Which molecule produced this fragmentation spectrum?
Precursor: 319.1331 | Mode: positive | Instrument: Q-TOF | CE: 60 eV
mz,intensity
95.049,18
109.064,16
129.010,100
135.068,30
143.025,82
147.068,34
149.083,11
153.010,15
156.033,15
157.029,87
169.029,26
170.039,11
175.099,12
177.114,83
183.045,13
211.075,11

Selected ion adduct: [M+H]+. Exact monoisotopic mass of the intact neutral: 318.1247. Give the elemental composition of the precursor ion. C16H20ClN4O+. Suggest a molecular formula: C16H19ClN4O. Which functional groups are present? aniline nitrogen, benzene ring, piperidine, pyrimidine, aryl chloride. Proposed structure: Cc1ccc(OC2CCN(c3ncnc(N)c3Cl)CC2)cc1.
